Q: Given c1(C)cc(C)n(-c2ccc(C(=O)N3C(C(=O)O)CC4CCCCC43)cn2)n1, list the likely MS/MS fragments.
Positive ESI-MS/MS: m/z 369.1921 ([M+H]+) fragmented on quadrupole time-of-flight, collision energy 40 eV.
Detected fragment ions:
- 95.0605 10% "C5H7N2+"
- 200.0822 100% "C11H10N3O+"
- 202.0959 6% "C11H12N3O+"
- 218.0930 4%
- 325.2022 3% "C19H25N4O+"
Collision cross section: 195.0
